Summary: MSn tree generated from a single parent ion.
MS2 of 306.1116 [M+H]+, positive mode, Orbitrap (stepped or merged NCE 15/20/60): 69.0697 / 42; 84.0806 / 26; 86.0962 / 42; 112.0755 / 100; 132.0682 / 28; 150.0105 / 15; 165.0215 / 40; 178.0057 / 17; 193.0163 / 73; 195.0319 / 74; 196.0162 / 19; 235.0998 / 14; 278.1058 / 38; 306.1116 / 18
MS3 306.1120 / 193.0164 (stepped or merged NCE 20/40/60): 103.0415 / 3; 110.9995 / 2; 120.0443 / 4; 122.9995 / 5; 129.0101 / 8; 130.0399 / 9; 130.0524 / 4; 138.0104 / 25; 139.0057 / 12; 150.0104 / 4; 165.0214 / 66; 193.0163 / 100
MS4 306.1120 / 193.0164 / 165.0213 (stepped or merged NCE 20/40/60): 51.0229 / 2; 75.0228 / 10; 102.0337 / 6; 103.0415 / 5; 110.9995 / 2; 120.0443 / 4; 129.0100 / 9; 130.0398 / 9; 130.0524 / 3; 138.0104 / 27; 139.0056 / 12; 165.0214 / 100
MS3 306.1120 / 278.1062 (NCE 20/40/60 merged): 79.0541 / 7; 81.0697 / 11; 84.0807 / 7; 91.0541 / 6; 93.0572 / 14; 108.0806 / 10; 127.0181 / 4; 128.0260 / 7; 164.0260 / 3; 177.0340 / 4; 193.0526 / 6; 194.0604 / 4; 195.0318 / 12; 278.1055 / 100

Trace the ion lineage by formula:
C14H17ClN5O+, minus N2 gives C14H17ClN3O+
formula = C14H16ClN5O
smiles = Nc1c(C(=O)N2CCCCC2)nnn1-c1cccc(Cl)c1
